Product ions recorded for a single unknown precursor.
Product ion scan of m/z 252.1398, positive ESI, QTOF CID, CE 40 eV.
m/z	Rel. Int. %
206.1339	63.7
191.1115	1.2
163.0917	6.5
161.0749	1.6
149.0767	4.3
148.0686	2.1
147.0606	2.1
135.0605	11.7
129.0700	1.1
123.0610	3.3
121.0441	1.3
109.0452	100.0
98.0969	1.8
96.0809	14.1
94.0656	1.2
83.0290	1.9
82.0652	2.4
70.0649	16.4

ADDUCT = [M+H]+
NEUTRAL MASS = 251.1322
PRECURSOR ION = C14H19FNO2+
FRAGMENTS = 206.1339 C13H17FN+, 163.0917 C11H12F+, 149.0767 C10H10F+, 135.0605 C9H8F+, 123.0610 C8H8F+, 109.0452 C7H6F+, 96.0809 C6H10N+, 70.0649 C4H8N+
NEUTRAL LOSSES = CH2O2 (formic acid (or H2O + CO)) to 206.1339
DIAGNOSTIC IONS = 109.0452 = fluorobenzyl
FORMULA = C14H18FNO2
RDBE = 6
GROUPS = carboxylic acid; tertiary amine; benzene ring; piperidine; aryl fluoride
SMILES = c1cc(F)ccc1CC1CCN(CC(=O)O)CC1
